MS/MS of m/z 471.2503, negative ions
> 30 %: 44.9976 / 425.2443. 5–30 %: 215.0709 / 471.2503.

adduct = [M+HCOO]-
neutral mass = 426.2519
candidate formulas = C25H34N2O4 (+0.6 ppm), C19H40Cl2N4O2 (-1.7 ppm), C17H38N4O6S (+2.1 ppm), C23H39O5P (-3.3 ppm), C26H35FN2S (+3.8 ppm); 36 CHNOPSFCl formulas within 5 ppm
formula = C25H34N2O4
groups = amide; secondary amine; benzene ring; piperidine
smiles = CC(Oc1cc(C)cc2oc(=O)c3c(c12)CCC3)C(=O)NC1CC(C)(C)NC(C)(C)C1
instrument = Orbitrap ID-X
collision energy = 15% (normalized)
